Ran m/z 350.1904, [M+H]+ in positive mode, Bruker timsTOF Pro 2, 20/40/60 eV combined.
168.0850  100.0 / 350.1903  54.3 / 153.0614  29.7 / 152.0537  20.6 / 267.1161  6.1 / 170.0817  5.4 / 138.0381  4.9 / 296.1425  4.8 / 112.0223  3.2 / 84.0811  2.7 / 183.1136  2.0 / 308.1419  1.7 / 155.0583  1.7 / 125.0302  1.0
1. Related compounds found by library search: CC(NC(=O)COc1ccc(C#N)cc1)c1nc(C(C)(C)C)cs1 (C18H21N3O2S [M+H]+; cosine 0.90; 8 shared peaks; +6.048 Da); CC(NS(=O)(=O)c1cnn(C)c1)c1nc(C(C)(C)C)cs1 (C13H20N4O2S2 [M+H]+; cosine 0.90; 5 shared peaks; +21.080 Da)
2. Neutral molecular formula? C18H27N3O2S
3. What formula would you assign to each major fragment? 168.0850 C9H14NS+; 153.0614 C8H11NS+; 152.0537 C8H10NS+
4. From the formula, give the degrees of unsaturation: 7
5. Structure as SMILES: CC(NC(=O)C1CC(=O)N(CC2CC2)C1)c1nc(C(C)(C)C)cs1
